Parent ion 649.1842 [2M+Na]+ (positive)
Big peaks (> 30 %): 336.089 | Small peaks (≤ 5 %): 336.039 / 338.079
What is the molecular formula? C14H19NO5S. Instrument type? Bruker timsTOF Pro 2. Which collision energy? 20 eV. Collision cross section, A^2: 251.6.
